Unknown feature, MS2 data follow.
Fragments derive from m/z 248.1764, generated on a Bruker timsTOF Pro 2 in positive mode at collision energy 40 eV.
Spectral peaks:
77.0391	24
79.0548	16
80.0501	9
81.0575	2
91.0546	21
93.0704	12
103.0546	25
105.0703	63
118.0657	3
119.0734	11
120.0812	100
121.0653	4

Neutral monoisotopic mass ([M+H]+): 248.1764 - 1.0073 = 247.1691 Da
Even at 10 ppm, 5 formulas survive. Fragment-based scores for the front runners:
C11H22FN3O2 -1.9 ppm, 1%
C14H21N3O +2.7 ppm, 100%
C12H26NO2P -4.0 ppm, 1%
C13H26ClNO -4.7 ppm, 0%
C7H18FN9 +8.9 ppm, 83%
On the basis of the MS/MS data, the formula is C14H21N3O (+2.7 ppm; 6 rings and double bonds).
Can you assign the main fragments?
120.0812 C8H10N+, loss of C6H12N2O
105.0703 C8H9+, loss of C6H13N3O
103.0546 C8H7+, loss of C6H15N3O
93.0704 C7H9+, loss of C7H13N3O
91.0546 C7H7+, loss of C7H15N3O; benzyl/tropylium
79.0548 C6H7+, loss of C8H15N3O
77.0391 C6H5+, loss of C8H17N3O; phenyl
Substructures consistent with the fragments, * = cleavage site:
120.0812 *Cc1cccc(CN)c1
105.0703 *Cc1cccc(C*)c1
103.0546 *Cc1cccc(C*)c1
79.0548 *c1cccc(*)c1
Compound: NCc1cccc(CN2CCCC(C(N)=O)C2)c1; Formula: C14H21N3O
